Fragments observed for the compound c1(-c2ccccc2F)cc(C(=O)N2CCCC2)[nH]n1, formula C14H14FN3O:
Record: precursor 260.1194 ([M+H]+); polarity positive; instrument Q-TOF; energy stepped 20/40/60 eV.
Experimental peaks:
Ion m/z;rel_int
72.081;6
107.030;18
113.039;3
133.046;11
134.041;51
189.047;100
260.120;50
